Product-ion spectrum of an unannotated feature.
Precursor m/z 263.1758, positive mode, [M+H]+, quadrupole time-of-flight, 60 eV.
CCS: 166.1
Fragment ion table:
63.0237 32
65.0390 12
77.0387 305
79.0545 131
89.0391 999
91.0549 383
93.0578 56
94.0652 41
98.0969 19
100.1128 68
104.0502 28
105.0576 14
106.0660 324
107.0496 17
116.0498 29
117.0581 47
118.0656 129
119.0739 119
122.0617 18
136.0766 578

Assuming [M+H]+, subtracting the adduct gives 263.1758 - 1.0073 = 262.1685 Da for the neutral.
The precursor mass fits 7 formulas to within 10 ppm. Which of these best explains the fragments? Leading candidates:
C8H22N8S -1.1 ppm, 9%
C15H22N2O2 +1.5 ppm, 93%
C12H23FN2O3 -2.9 ppm, 3%
C10H23ClN6 +4.8 ppm, 3%
C8H19FN8O +7.4 ppm, 19%
The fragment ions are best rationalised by C15H22N2O2 (delta +1.5 ppm, RDBE 6).
How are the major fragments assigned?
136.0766 C8H10NO+, loss of C7H13NO
119.0739 C8H9N+, loss of C7H14NO2
118.0656 C8H8N+, loss of C7H15NO2
106.0660 C7H8N+, loss of C8H15NO2
100.1128 C6H14N+, loss of C9H9NO2
91.0549 C7H7+, loss of C8H16N2O2; benzyl/tropylium
89.0391 C7H5+, loss of C8H18N2O2
79.0545 C6H7+, loss of C9H16N2O2
77.0387 C6H5+, loss of C9H18N2O2; phenyl
Compound: O=C(CNc1cccc(CO)c1)N1CCCCCC1; Formula: C15H22N2O2
